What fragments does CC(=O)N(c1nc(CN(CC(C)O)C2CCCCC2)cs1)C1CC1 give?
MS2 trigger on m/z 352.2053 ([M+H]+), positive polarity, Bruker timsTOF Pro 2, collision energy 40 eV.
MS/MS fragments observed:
100.022 : 7.7 C4H6NS+
113.030 : 6.9
119.061 : 14.5
120.069 : 74.7
126.037 : 5.4
128.017 : 61.5
136.022 : 8.5 C7H6NS+
153.049 : 100.0 C7H9N2S+
167.027 : 4.7 C7H7N2OS+
195.059 : 66.0 C9H11N2OS+
197.056 : 3.5
Ion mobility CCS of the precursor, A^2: 184.6
